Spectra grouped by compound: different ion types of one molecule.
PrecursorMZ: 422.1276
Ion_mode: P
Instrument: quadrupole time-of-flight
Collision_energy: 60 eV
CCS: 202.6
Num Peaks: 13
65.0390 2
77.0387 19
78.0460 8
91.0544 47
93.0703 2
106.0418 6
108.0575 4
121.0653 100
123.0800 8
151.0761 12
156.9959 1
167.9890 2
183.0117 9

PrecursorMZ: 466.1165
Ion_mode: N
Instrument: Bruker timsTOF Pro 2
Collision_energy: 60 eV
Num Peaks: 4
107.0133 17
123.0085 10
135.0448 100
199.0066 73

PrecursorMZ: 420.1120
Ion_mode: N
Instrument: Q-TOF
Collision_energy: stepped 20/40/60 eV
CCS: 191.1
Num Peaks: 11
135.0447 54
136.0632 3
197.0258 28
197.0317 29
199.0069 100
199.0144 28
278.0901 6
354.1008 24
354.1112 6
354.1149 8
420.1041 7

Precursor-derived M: 421.1203 from 422.1276 as [M+H]+; 421.1183 from 466.1165 as [M+HCOO]-; 421.1193 from 420.1120 as [M-H]-.
1. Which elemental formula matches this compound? C20H23NO7S
2. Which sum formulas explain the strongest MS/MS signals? from the [M-H]- precursor, 199.0069 C8H7O4S-, 135.0447 C8H7O2-
3. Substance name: 3-(2,3-dihydro-1,4-benzodioxine-6-sulfonyl)-N-[(2,5-dimethoxyphenyl)methyl]propanamide
4. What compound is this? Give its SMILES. COc1ccc(OC)c(CNC(=O)CCS(=O)(=O)c2ccc3c(c2)OCCO3)c1
